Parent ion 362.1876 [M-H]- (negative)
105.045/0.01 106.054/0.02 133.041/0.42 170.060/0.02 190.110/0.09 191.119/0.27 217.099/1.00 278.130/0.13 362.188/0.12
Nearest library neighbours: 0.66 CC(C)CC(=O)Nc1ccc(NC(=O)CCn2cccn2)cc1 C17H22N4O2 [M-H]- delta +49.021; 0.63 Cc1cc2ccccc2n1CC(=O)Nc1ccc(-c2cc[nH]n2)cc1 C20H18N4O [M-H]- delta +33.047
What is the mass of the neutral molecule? 363.1947
From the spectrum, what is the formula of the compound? C22H25N3O2
Assigned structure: c1c(CC(=O)Nc2ccc(NC(=O)CC(C)C)cc2)c2ccccc2n1C
Instrument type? Bruker timsTOF Pro 2
CE: 40 eV
Collision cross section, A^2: 189.5
